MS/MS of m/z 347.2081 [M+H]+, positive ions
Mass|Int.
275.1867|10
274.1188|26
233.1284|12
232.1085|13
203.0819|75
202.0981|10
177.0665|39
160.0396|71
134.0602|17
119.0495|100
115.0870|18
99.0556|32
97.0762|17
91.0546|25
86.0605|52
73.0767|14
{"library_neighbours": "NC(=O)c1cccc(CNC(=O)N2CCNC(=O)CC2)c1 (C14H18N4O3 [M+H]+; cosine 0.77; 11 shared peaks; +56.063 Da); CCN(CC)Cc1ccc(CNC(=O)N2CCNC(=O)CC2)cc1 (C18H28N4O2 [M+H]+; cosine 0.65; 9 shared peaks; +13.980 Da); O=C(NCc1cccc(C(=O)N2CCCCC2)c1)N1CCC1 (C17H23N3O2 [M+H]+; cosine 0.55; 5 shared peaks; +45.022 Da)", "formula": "C18H26N4O3", "precursor_ion": "C18H27N4O3+", "name": "N-({3-[(butan-2-yl)carbamoyl]phenyl}methyl)-5-oxo-1,4-diazepane-1-carboxamide", "smiles": "CCC(C)NC(=O)c1cccc(CNC(=O)N2CCNC(=O)CC2)c1", "instrument": "Bruker timsTOF Pro 2", "collision_energy": "40 eV", "ccs": "183.3"}
